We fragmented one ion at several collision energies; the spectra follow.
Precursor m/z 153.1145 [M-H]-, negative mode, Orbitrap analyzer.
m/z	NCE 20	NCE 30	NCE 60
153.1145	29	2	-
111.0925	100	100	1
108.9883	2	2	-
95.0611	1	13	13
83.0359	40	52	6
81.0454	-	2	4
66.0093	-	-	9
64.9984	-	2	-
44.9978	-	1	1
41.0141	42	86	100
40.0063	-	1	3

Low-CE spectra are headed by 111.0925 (C6H11N2-); high-CE spectra are headed by 41.0141 (CHN2-).
fragments	111.0925 C6H11N2-; 95.0611 C5H7N2-; 83.0359 C2H3N4-; 41.0141 CHN2-
formula	C7H14N4
class	Guanidines
smiles	N(C#N)C(N)=NC(C)(C)CC
name	Guancydine
